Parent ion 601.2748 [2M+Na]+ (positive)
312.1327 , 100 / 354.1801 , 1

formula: C15H19N3O3
fragments: 312.1327 C15H19N3NaO3+
instrument: Bruker timsTOF Pro 2
collision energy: stepped 20/40/60 eV
ccs: 236.2
